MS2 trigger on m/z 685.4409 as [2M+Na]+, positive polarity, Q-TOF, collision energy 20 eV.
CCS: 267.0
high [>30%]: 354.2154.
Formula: C19H29N3O2
Fragments: 354.2154 C19H29N3NaO2+
